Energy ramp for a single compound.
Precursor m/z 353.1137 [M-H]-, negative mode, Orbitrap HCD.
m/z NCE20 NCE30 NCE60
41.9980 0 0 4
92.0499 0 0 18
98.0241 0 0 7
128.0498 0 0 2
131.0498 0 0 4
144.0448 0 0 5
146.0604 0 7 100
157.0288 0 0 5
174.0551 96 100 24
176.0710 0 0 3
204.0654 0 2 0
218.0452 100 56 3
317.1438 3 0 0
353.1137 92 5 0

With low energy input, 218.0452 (C11H8NO4-) is the prominent product ion; with high energy input, 146.0604 (C9H8NO-) is.
Note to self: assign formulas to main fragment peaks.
218.0452 C11H8NO4-, 174.0551 C10H8NO2-, 146.0604 C9H8NO-, 92.0499 C6H6N-
Which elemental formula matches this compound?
C19H18N2O5
Top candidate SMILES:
COc1cccc(N2CC(C(=O)Nc3cccc(C(=O)O)c3)CC2=O)c1
Q: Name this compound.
3-({[1-(3-methoxyphenyl)-5-oxo-3-pyrrolidinyl]carbonyl}amino)benzoic acid
